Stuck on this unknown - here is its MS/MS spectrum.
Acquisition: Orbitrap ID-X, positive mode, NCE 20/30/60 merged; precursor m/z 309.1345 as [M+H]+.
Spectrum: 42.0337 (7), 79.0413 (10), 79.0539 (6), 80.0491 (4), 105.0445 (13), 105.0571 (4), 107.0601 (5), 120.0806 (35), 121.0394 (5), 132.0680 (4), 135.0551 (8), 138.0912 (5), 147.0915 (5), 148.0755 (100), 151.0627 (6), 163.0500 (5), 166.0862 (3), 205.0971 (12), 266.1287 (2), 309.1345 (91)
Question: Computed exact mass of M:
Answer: 308.1273
Question: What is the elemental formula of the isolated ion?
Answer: C17H17N4O2+
Question: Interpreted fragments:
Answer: 148.0755 C9H10NO+; 147.0915 C9H11N2+; 132.0680 C8H8N2+; 120.0806 C8H10N+; 80.0491 C5H6N+; 79.0539 C6H7+; 79.0413 C5H5N+; 42.0337 C2H4N+
Question: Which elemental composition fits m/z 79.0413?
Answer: C5H5N+
Question: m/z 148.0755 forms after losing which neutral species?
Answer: C8H7N3O
Question: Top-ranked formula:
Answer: C17H16N4O2
Question: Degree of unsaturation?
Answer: 12
Question: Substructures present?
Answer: amide; aniline nitrogen; benzene ring; pyridine
Question: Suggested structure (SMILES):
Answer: CN(C)c1cccc(C(=O)Nc2cc(-c3cccnc3)no2)c1
Question: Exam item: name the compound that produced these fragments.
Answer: 3-(DIMETHYLAMINO)-N-[3-(PYRIDIN-3-YL)-1,2-OXAZOL-5-YL]BENZAMIDE
